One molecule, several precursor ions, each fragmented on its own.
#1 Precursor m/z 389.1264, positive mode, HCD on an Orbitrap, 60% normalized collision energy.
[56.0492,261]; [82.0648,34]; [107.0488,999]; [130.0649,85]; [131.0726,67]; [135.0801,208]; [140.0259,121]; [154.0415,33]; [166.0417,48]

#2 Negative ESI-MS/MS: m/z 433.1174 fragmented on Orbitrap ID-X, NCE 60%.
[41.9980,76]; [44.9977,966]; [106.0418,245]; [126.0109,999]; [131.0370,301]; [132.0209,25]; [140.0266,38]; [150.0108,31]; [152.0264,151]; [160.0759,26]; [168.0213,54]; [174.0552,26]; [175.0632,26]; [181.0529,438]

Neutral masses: 388.1191 from 389.1264 as [M+H]+; 388.1192 from 433.1174 as [M+HCOO]-.
{"formula": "C20H21ClN2O4", "fragments": "from the [M+HCOO]- precursor, 181.0529 C9H10ClN2-; 168.0213 C8H7ClNO-; 140.0266 C7H7ClN-; 44.9977 CHO2-; 41.9980 CNO-", "smiles": "CCOc1ccc(CC(=O)NCC2CN(c3ccc(Cl)cc3)C(=O)O2)cc1"}
